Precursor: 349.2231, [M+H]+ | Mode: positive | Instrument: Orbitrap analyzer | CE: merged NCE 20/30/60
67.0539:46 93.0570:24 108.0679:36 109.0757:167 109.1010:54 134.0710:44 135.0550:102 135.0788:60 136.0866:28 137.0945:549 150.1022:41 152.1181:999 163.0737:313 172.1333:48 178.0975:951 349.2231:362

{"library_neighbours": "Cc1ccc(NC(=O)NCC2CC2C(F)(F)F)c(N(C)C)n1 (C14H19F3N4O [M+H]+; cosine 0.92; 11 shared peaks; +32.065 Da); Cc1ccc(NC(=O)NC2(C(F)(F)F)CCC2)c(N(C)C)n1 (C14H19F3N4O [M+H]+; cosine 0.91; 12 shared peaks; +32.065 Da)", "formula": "C18H28N4O3", "precursor_ion": "C18H29N4O3+", "fragments": "178.0975 C9H12N3O+, 163.0737 C8H9N3O+, 152.1181 C8H14N3+, 137.0945 C7H11N3+, 135.0788 C7H9N3+, 135.0550 C7H7N2O+, 109.1010 C8H13+, 109.0757 C6H9N2+", "smiles": "Cc1ccc(NC(=O)NC(C)C2CC(C(=O)O)C2(C)C)c(N(C)C)n1"}
